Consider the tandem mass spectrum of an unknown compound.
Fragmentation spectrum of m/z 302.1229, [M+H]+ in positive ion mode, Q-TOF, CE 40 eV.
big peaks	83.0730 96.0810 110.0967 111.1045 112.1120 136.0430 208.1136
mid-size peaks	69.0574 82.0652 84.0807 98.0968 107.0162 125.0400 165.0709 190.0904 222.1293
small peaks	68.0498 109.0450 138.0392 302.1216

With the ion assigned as [M+H]+, the free molecule has mass 302.1229 - 1.0073 = 301.1156.
Elemental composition C14H20FNO3S (+2.8 ppm, RDBE 5), picked from 34 formulas within 10 ppm.
Sub-formulas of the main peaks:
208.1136 C12H15FNO+, loss of C2H6O2S
136.0430 C4H10NO2S+, loss of C10H11FO
112.1120 C7H14N+, loss of C7H7FO3S
110.0967 C7H12N+, loss of C7H9FO3S
96.0810 C6H10N+, loss of C8H11FO3S
Structural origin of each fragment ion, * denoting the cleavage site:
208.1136 *CN1CCC(Oc2ccc(F)cc2)CC1
112.1120 *CCN1CCC(*)CC1
110.0967 *CCN1CCC(*)CC1
96.0810 *CN1CCC(*)CC1
We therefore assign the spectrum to CS(=O)(=O)CCN1CCC(Oc2ccc(F)cc2)CC1, a compound of formula C14H20FNO3S.
